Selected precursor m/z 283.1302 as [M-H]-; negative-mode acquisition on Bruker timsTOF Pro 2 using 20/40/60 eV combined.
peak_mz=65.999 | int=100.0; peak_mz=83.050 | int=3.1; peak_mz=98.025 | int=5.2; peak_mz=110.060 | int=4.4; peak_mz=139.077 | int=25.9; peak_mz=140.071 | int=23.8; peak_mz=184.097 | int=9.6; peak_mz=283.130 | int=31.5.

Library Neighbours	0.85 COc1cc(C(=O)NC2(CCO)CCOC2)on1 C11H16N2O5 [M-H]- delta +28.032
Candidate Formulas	C13H20N2O5 (+0.9 ppm), C14H24N2S2 (-2.2 ppm), C14H16N6O (-3.8 ppm), C16H19F3O (-4.7 ppm), C13H23ClF2O2 (+7.1 ppm); 23 CHNOPSFCl formulas within 10 ppm
Formula	C13H20N2O5
Fragments	184.097 C9H14NO3-, 140.071 C7H10NO2-, 139.077 C8H11O2-, 110.060 C6H8NO-, 98.025 C4H4NO2-, 83.050 C5H7O-, 65.999 C3NO-
Smiles	COc1cc(C(=O)NC(CCO)C2CCOCC2)on1
